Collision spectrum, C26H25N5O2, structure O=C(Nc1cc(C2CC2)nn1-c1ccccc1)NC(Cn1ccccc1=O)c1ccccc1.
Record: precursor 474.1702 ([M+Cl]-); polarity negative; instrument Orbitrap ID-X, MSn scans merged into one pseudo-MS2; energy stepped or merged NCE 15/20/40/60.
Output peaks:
peak|Product m/z|abundance|ion
1|65.014|0.03|
2|94.030|0.26|C5H4NO-
3|118.066|0.06|C8H8N-
4|198.104|1.00|C12H12N3-
5|343.156|0.56|C21H19N4O-
6|438.194|0.12|C26H24N5O2-
